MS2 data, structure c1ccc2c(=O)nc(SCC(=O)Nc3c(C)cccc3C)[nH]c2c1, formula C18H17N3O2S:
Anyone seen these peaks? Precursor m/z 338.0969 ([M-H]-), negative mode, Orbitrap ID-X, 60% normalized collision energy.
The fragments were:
**over 30%** 145.076, 177.012, 264.113
**5 to 30%** 41.998, 57.975, 145.040, 161.035, 176.004, 189.012, 191.028, 221.107
**up to 5%** 158.048, 171.055, 246.103
